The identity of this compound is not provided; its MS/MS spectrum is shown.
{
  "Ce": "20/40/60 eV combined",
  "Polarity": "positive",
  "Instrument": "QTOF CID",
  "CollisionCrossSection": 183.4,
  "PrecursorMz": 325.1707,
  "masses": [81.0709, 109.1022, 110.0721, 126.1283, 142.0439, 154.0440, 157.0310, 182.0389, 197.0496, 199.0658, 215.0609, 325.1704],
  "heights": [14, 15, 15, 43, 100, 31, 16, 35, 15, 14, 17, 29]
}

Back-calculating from [M+H]+, 325.1707 - 1.0073 yields a neutral mass of 324.1634 Da.
Within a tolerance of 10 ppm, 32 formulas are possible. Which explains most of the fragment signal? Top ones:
C15H24N4O2S +4.4 ppm, 96%
C14H26ClFN2O3 +5.6 ppm, 91%
C13H26FN2O4P +6.2 ppm, 91%
C10H25ClN8S +7.0 ppm, 81%
C12H22F2N4O4 +7.7 ppm, 90%
With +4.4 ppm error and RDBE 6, C15H24N4O2S fits the fragments better than the alternatives.
Interpreting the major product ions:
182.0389 C7H8N3OS+, loss of C8H17NO
157.0310 C7H9O2S+, loss of C8H16N4
154.0440 C6H8N3S+, loss of C9H17NO2
142.0439 C5H8N3S+, loss of C10H17NO2
126.1283 C8H16N+, loss of C7H9N3O2S
110.0721 C5H8N3+, loss of C10H17NO2S
109.1022 C8H13+, loss of C7H12N4O2S
Each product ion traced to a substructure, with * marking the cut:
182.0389 *C(=O)C[S+](*)c1n[nH]c(C2CC2)n1
154.0440 *C[S+](*)c1n[nH]c(C2CC2)n1
142.0439 *[S+](*)c1n[nH]c(C2CC2)n1
126.1283 *NC1CCCC(C)C1C
Record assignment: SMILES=CC1CCCC(NC(=O)C[S+]([O-])c2n[nH]c(C3CC3)n2)C1C; formula=C15H24N4O2S
